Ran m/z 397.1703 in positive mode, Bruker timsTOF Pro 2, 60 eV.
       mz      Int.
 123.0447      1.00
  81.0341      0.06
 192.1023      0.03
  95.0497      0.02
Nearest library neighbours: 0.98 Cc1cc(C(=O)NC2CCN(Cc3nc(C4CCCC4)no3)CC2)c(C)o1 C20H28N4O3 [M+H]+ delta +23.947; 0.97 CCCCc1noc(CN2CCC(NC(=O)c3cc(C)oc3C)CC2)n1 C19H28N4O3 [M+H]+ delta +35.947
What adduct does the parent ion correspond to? [M+H]+
Formula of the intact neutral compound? C21H24N4O2S
IHD? 12
Notes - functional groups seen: amide; tertiary amine; benzene ring; piperidine; furan
Resolved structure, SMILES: c1cccc(-c2nnc(CN3CCC(NC(=O)c4cc(C)oc4C)CC3)s2)c1
